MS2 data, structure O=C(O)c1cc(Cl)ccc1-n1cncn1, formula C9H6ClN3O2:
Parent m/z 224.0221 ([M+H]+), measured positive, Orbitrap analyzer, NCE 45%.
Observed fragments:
<5%: 122.9995,126.0103,151.0056,151.9896,179.9846,197.0110,224.0220
5-30%: 141.0213,169.0163
>30%: 123.9948,179.0005,206.0114
